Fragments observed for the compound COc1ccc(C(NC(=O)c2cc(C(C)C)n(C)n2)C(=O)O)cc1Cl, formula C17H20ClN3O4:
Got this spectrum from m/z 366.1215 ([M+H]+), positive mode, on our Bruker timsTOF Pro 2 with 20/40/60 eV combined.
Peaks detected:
{199.016, 1000}; {151.087, 833}; {171.022, 281}; {108.058, 274}; {164.047, 264}; {143.027, 171}; {149.024, 103}
Collision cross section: 192.5
